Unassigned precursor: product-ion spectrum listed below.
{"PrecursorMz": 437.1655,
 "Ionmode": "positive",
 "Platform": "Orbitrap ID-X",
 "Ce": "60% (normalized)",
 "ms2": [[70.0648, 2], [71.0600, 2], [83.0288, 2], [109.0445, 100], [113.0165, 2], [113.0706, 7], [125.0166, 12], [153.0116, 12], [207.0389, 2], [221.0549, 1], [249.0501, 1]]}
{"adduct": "[M+H]+", "formula": "C20H25FN4O4S", "smiles": "CCOC(=O)N1CCN(C(=O)CSc2ncc(CO)n2Cc2ccc(F)cc2)CC1"}
